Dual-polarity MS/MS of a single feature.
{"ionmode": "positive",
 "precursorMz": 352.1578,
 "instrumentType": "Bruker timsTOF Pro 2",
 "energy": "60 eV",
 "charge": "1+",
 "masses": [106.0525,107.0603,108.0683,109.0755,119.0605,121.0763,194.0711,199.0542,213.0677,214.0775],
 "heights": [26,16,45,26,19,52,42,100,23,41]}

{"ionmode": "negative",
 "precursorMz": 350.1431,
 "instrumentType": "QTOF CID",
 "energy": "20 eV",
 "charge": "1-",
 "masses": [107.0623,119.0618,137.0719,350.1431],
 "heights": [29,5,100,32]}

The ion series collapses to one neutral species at 351.1505 from 352.1578 as [M+H]+; 351.1504 from 350.1431 as [M-H]-.
Formula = C19H18FN5O
Fragments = from the [M+H]+ precursor, 214.0775 C12H9FN3+; 194.0711 C12H8N3+; 121.0763 C7H9N2+; 119.0605 C7H7N2+; 109.0755 C6H9N2+
Smiles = Cc1cc(F)cc2c(NCC3CCOC3c3ncc[nH]3)c(C#N)cnc12
